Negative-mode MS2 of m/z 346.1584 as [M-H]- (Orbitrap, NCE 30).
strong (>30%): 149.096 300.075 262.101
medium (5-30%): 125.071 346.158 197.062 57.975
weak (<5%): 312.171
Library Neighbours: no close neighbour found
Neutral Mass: 347.1667
Formula: C18H25N3O2S
Name: N-{5-[(4-tert-butylphenoxy)methyl]-1,3,4-thiadiazol-2-yl}pentanamide
Smiles: CCCCC(=O)Nc1nnc(COc2ccc(C(C)(C)C)cc2)s1
